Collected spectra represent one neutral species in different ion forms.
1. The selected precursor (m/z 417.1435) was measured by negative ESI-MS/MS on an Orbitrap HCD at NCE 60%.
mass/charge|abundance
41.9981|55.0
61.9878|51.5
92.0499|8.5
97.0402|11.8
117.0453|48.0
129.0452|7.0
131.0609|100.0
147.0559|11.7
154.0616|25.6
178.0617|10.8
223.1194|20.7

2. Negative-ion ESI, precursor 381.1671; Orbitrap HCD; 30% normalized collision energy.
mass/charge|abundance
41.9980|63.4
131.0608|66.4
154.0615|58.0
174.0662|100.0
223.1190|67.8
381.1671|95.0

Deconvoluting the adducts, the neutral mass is 382.1741 from 417.1435 as [M+Cl]-, 382.1744 from 381.1671 as [M-H]-.
{"formula": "C19H22N6O3", "fragments": "from the [M-H]- precursor, 223.1190 C10H15N4O2-, 174.0662 C9H8N3O-, 154.0615 C6H8N3O2-, 131.0608 C8H7N2-, 41.9980 CNO-", "smiles": "Cn1c(N2CCC(NC(=O)Cn3cnc4ccccc43)C2)cc(=O)n(C)c1=O"}
